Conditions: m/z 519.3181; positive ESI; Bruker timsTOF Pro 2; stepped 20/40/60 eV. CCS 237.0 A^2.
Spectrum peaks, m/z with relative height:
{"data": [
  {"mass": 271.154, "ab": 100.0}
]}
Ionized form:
[2M+Na]+
What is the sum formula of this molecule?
C13H20N4O
Precursor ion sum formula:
C26H40N8NaO2+
